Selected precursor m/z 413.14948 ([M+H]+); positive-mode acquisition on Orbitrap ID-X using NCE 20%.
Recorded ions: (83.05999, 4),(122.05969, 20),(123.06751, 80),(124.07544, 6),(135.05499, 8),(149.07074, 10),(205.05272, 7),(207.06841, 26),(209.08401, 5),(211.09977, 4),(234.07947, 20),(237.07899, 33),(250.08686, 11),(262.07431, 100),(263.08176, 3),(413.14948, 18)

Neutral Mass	412.1415
Precursor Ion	C20H22ClN6O2+
Fragments	237.07899 C12H14ClN2O+, 211.09977 C11H16ClN2+, 209.08401 C11H14ClN2+, 207.06841 C11H12ClN2+, 205.05272 C11H10ClN2+
Formula	C20H21ClN6O2
Rdbe	13
Groups	amide, methoxy, aniline nitrogen, benzene ring, piperazine, aryl chloride
Smiles	COc1ccc(-n2nnc(C(=O)N3CCN(c4cc(Cl)ccc4C)CC3)n2)cc1
